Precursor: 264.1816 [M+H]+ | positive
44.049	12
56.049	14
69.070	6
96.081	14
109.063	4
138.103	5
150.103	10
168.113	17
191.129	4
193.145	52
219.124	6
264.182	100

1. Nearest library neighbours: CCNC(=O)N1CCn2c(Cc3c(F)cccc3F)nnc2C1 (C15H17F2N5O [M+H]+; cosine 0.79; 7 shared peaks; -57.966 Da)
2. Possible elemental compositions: C13H29NS2 (+0.7 ppm), C13H21N5O (-1.1 ppm), C12H25NO5 (+4.0 ppm)
3. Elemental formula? C13H21N5O
4. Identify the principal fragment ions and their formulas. 219.124 C11H15N4O+; 193.145 C10H17N4+; 191.129 C10H15N4+; 150.103 C8H12N3+; 138.103 C7H12N3+; 69.070 C5H9+; 56.049 C3H6N+; 44.049 C2H6N+
5. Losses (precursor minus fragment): C2H7N (dimethylamine or ethylamine) to 219.124
6. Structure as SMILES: n1nc2n(c1C1CCCC1)CCN(C(=O)NCC)C2
7. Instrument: Orbitrap ID-X
8. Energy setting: NCE 20/45/60 merged
